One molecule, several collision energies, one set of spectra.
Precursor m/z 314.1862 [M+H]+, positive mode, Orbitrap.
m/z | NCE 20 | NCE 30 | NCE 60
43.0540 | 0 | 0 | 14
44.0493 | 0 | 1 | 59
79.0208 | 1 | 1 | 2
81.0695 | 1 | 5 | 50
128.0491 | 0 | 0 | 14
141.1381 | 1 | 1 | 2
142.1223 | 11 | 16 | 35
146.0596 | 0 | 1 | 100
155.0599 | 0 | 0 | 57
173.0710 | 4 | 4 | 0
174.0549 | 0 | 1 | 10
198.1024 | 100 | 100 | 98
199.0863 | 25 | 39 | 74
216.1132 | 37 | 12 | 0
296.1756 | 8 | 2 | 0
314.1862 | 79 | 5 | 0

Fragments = 216.1132 C12H14N3O+, 199.0863 C12H11N2O+, 198.1024 C12H12N3+, 155.0599 C10H7N2+, 142.1223 C8H16NO+, 128.0491 C9H6N+, 81.0695 C6H9+, 44.0493 C2H6N+
Formula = C18H23N3O2
Smiles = CC(C)CCC(=O)NCCNC(=O)c1ccc2ccccc2n1
